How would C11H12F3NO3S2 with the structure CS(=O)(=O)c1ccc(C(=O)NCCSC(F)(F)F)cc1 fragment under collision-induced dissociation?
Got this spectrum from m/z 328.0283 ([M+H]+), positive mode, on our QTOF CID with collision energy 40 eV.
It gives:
BIG PEAKS (30-100%)	121.029; 183.012
MID-SIZE PEAKS (5-30%)	128.999; 93.034; 226.053; 147.068; 106.013
SMALL PEAKS (0-5%)	120.022; 185.007; 242.031; 92.026; 155.017; 163.047
